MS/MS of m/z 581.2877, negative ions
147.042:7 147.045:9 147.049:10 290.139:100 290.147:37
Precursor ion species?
[2M-H]-
Monoisotopic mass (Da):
291.1471
Which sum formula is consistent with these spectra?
C16H21NO4
Identify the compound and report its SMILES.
O1C(C)CC(C)C1C(=O)NC(Cc1ccccc1)C(=O)O
Instrument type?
Bruker timsTOF Pro 2
Collision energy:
40 eV
CCS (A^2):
235.7
